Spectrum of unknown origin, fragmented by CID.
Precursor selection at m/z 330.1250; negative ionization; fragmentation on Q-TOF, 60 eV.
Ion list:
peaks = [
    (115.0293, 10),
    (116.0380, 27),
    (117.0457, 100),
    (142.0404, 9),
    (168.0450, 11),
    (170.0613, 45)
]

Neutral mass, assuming [M-H]-: 330.1250 + 1.0073 = 331.1323 Da.
formula_candidates=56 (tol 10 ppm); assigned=C20H17N3O2; error=+0.6 ppm; rdbe=14
Formulas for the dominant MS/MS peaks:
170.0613 C11H8NO-, loss of C9H8N2O
168.0450 C11H6NO-, loss of C9H10N2O
142.0404 C8H4N3-, loss of C12H12O2
117.0457 C7H5N2-, loss of C13H11NO2
116.0380 C7H4N2-, loss of C13H12NO2
115.0293 C7H3N2-, loss of C13H13NO2
These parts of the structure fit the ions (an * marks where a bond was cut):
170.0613 *NCc1ccc2cc(O*)ccc2c1
168.0450 *NCc1ccc2cc(O*)ccc2c1
117.0457 *c1c[nH]c2ncccc12
116.0380 *c1c[nH]c2ncccc12
In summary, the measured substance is COc1ccc2cc(CNC(=O)c3c[nH]c4ncccc34)ccc2c1, of composition C20H17N3O2.
